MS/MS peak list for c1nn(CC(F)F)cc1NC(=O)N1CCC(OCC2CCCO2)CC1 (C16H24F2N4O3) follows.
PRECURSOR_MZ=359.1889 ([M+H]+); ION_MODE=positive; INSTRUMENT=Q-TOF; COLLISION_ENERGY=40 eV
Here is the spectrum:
# major (>30%)
84.0812 [C5H10N+], 110.0610, 174.0481 [C6H6F2N3O+]
# moderate (5-30%)
67.0548 [C5H7+], 82.0654 [C5H8N+], 85.0652 [C5H9O+], 112.0765 [C6H10NO+], 257.1210 [C11H15F2N4O+]
Collision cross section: 178.4
